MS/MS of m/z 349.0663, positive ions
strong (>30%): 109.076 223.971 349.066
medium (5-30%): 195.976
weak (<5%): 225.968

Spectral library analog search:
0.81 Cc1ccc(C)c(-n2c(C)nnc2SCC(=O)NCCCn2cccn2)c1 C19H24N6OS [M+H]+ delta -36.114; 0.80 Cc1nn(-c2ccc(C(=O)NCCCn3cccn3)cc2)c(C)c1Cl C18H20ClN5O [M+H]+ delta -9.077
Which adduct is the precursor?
[M+H]+
What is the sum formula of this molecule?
C15H17BrN4O
Report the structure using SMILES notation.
Cn1cc(CCNC(=O)c2cc(Br)cnc2C2CC2)cn1
Instrument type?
Bruker timsTOF Pro 2
Which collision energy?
20 eV
CCS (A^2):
173.5
